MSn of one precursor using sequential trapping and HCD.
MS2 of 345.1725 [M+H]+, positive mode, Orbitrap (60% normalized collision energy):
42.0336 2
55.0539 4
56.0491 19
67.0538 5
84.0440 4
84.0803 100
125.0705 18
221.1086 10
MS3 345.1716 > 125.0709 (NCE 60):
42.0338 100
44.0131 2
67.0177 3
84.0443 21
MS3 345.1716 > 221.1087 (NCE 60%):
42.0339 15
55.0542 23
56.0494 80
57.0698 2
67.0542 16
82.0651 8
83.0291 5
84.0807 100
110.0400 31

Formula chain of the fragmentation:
C18H22FN4O2+ -(C12H13FN2O)-> C6H9N2O+
C18H22FN4O2+ -(C6H8N2O)-> C12H14FN2O+
Give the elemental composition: C18H21FN4O2. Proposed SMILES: Cc1cc(OC2CCCN(C(=O)Nc3ccc(F)cc3)C2)nc(C)n1.
